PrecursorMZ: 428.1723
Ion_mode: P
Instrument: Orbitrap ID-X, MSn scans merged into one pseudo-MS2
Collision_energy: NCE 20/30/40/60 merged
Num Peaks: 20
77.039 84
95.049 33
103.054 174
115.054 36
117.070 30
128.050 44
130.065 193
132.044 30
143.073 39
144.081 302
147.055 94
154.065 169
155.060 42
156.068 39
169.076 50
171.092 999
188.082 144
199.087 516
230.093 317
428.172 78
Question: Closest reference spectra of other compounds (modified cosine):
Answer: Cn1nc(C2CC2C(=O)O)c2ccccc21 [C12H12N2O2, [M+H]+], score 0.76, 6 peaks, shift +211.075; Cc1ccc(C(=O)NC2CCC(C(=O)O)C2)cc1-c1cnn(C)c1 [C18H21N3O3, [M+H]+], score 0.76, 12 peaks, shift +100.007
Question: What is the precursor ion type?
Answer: [M+H-H2O]+
Question: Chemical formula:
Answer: C24H23N5O4
Question: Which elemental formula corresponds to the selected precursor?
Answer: C24H22N5O3+
Question: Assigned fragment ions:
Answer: 230.093 C12H12N3O2+; 199.087 C12H11N2O+; 171.092 C11H11N2+
Question: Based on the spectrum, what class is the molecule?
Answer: Diazanaphthalenes / Benzodiazines
Question: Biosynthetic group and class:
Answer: Alkaloids > Anthranilic acid alkaloids > Quinazoline alkaloids
Question: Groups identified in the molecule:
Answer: lactam; alcohol; secondary amine; benzene ring; pyrimidine
Question: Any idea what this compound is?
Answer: Fumiquinazoline a
Question: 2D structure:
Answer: CC1NC2N(C1=O)c1ccccc1C2(O)CC1C(=O)NC(C)c2nc3ccccc3c(=O)n21
Question: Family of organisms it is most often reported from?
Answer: Trichocomaceae
